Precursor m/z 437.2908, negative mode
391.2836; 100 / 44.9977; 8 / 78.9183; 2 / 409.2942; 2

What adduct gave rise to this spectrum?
[M+HCOO]-
Formulas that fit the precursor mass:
C24H40O4 (-0.2 ppm), C25H41FS (+3.3 ppm), C17H37FN6O3 (+3.8 ppm); 10 CHNOPSFCl formulas within 5 ppm
What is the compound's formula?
C24H40O4
Fragmentation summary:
391.2836 C24H39O4-; 44.9977 CHO2-
Parent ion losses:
CH2O2 (formic acid from the adduct) to 391.2836
Into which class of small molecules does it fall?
Bile acids, alcohols and derivatives
Classify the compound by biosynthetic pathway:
Terpenoids / Steroids
SMILES:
CC(CCC(=O)O)C1CCC2C3C(O)CC4CC(O)CCC4(C)C3CCC12C
Which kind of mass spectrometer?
Orbitrap ID-X
CE:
NCE 20
